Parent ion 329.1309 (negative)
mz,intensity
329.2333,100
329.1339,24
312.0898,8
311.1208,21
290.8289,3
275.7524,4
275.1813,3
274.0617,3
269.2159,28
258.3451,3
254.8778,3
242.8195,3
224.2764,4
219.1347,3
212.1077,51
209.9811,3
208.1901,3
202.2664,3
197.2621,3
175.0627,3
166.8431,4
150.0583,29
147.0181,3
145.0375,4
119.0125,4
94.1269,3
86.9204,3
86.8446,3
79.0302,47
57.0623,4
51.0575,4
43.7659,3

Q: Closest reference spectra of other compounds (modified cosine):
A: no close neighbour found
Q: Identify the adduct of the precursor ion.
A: [M-H]-
Q: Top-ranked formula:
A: C18H19FN2O3
Q: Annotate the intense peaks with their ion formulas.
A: 311.1208 C18H16FN2O2-; 119.0125 C7H3O2-; 79.0302 C4H3N2-
Q: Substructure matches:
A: amide; imide; benzene ring; aryl fluoride
Q: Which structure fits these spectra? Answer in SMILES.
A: CC(C(=O)NCc1ccc(F)cc1)N1C(=O)C2CC=CCC2C1=O
Q: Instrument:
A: Bruker timsTOF Pro 2
Q: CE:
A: 20/40/60 eV combined
Q: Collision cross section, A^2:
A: 186.9
